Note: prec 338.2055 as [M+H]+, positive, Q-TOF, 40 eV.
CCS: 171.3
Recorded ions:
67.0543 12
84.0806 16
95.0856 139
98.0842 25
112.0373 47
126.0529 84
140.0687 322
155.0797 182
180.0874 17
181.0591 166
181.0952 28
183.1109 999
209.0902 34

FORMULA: C15H26F3N3O2
SMILES: O=C(NC1CCCC1CCO)N1CCCN(CC(F)(F)F)CC1
